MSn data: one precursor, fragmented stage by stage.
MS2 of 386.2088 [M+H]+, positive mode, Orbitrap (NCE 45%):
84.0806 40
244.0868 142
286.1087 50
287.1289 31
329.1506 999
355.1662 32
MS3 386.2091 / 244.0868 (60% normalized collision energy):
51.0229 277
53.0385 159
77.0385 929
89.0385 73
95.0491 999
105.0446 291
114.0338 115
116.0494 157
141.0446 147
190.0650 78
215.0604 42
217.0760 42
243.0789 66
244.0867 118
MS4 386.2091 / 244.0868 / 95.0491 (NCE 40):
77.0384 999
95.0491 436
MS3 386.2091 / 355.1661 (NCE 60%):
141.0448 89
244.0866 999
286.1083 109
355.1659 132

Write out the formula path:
C22H24N7+, minus CH5N gives C21H19N6+
Formula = C22H23N7
Smiles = N1(C)CCN(c2nc(Nc3ccccc3)c3cnn(-c4ccccc4)c3n2)CC1
Name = 6-(4-methylpiperazin-1-yl)-N,1-diphenyl-1H-pyrazolo[3,4-d]pyrimidin-4-amine
